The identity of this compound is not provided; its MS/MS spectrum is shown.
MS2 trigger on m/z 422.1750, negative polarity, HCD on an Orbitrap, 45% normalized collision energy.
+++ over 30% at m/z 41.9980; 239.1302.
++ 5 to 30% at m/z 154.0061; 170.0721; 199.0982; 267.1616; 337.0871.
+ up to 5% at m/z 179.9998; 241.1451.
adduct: [M-H]-
formula: C23H26ClN5O
smiles: O=C(c1ccccc1Cl)N1CCC2(CC1)Nc1cccnc1N=C2NC1CCCC1
name: 1-(2-CHLOROBENZOYL)-N-CYCLOPENTYL-1'H-SPIRO[PIPERIDINE-4,2'-PYRIDO[2,3-B]PYRAZIN]-3'-AMINE
